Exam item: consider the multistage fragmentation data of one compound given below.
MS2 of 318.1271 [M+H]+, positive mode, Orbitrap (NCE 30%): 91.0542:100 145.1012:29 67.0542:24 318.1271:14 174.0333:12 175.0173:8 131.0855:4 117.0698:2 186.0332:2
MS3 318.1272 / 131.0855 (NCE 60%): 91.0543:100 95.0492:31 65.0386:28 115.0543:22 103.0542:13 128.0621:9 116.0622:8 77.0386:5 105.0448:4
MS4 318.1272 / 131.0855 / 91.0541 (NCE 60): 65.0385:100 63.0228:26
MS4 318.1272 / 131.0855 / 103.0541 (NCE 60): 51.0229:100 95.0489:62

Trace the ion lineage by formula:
C16H20N3O2S+, minus C6H9N3O2S gives C10H11+, minus C3H4 gives C7H7+
C16H20N3O2S+, minus C6H9N3O2S gives C10H11+, minus C2H4 gives C8H7+
Q: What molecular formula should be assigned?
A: C16H19N3O2S
Q: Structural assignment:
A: NS(=O)(=O)c1cccnc1NCC1(c2ccccc2)CCC1
